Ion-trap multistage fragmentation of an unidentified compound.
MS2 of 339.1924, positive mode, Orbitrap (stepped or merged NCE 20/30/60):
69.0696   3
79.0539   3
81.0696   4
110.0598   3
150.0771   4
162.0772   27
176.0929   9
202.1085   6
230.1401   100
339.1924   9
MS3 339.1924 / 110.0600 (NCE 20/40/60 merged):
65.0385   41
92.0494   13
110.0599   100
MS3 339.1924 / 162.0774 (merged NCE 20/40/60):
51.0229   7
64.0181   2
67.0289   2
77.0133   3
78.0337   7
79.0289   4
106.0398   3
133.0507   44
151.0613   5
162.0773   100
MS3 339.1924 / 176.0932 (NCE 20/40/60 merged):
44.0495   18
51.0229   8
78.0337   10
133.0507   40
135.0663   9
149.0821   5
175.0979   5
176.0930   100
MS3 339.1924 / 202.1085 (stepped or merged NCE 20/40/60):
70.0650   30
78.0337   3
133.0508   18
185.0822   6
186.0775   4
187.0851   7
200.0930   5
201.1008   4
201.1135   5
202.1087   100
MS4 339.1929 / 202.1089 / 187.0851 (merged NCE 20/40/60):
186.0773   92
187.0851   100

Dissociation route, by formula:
C18H23N6O+, minus C12H15N5 gives C6H8NO+
C18H23N6O+, minus C11H15NO gives C7H8N5+
C18H23N6O+, minus C10H13NO gives C8H10N5+
C18H23N6O+, minus C8H11NO gives C10H12N5+, minus CH3 gives C9H9N5+
Adduct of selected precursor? [M+H]+. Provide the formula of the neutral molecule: C18H22N6O. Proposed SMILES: c1ccnc(OCC2CCN(c3ncnc4c3cnn4C)CC2)c1C.
